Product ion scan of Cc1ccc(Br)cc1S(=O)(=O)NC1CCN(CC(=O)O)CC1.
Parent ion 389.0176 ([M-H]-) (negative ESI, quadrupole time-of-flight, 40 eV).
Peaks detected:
large (over 30%) | 78.918 [Br-]	247.938 [C7H7BrNO2S-]
medium (5 to 30%) | 232.927 [C7H6BrO2S-]	287.969 [C10H11BrNO2S-]	331.012 [C12H16BrN2O2S-]	345.027 [C13H18BrN2O2S-]
CCS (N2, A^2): 191.2
